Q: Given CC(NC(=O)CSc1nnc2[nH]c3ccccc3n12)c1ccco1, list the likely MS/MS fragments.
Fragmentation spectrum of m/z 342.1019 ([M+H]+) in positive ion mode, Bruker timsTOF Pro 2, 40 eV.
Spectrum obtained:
67.0542 (6, C5H7+), 95.0493 (100, C6H7O+), 132.0559 (11), 161.0176 (54), 175.0209 (3), 189.0236 (10, C8H5N4S+), 203.0389 (6, C9H7N4S+), 231.0342 (22, C10H7N4OS+)
